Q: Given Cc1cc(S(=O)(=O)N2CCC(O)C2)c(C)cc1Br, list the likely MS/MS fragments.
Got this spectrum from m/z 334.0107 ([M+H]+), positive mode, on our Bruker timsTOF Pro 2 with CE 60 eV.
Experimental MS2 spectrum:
68.0496: 31 [C4H6N+] / 70.0645: 35 [C4H8N+] / 77.0389: 457 [C6H5+] / 78.0467: 706 / 86.0603: 31 [C4H8NO+] / 103.0547: 912 [C8H7+] / 104.0623: 1000 [C8H8+] / 182.9807: 90 [C8H8Br+].
CCS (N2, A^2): 163.0
